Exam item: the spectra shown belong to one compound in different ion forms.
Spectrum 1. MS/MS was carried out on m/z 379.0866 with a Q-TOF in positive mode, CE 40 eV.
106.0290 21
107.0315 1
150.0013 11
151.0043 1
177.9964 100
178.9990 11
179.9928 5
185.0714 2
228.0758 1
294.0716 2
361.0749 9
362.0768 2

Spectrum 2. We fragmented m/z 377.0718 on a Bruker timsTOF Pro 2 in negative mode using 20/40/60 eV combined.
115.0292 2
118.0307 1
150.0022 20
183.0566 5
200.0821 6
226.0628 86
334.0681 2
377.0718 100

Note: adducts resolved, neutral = 378.0793 from 379.0866 as [M+H]+; 378.0791 from 377.0718 as [M-H]-.
FORMULA	C19H14N4O3S
FRAGMENTS	from the [M-H]- precursor, 226.0628 C12H8N3O2-, 200.0821 C11H10N3O-, 183.0566 C11H7N2O-, 150.0022 C7H4NOS-
NAME	2-(furan-2-yl)-N-[3-(4-methyl-6-oxo-1,6-dihydropyrimidin-2-yl)phenyl]-1,3-thiazole-4-carboxamide
SMILES	Cc1cc(=O)[nH]c(-c2cccc(NC(=O)c3csc(-c4ccco4)n3)c2)n1
